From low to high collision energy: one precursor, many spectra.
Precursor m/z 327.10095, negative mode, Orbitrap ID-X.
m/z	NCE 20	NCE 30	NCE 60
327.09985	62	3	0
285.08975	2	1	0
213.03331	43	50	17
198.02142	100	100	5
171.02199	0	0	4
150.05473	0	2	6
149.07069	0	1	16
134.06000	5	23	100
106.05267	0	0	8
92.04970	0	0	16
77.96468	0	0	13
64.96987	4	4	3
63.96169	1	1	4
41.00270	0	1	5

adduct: [M-H]-
fragments: 213.03331 C8H9N2O3S-, 198.02142 C8H8NO3S-
formula: C14H20N2O5S
smiles: CC(=O)Nc1ccc(S(=O)(=O)NC(CC(C)C)C(=O)O)cc1
